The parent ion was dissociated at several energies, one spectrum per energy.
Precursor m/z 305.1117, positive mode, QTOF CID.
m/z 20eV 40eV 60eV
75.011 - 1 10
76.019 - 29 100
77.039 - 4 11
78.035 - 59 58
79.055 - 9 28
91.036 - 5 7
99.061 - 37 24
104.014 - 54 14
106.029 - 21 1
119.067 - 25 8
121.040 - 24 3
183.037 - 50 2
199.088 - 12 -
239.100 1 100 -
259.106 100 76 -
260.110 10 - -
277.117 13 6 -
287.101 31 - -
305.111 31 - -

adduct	[M+H]+
fragments	287.101 C13H14F3N2O2+, 277.117 C12H16F3N2O2+, 259.106 C12H14F3N2O+, 119.067 C6H9F2+, 106.029 C6H4NO+, 99.061 C6H8F+
formula	C13H15F3N2O3
smiles	CCC(C)C(NC(=O)c1ccnc(C(=O)O)c1)C(F)(F)F
